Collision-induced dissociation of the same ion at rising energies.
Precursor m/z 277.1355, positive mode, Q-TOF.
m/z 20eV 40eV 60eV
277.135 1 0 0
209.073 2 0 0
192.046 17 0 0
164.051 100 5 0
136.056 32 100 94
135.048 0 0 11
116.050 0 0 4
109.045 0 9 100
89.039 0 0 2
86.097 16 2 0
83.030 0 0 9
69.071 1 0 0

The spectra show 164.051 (C9H7FNO+) as the strongest signal at low energy, with 109.045 (C7H6F+) taking its place at high energy.
What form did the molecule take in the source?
[M+H]+
Fragment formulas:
192.046 C10H7FNO2+, 164.051 C9H7FNO+, 136.056 C8H7FN+, 135.048 C8H6FN+, 109.045 C7H6F+, 86.097 C5H12N+
What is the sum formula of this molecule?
C15H17FN2O2
What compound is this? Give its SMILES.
CC1(C)CC1NC(=O)CN1C(=O)Cc2cc(F)ccc21
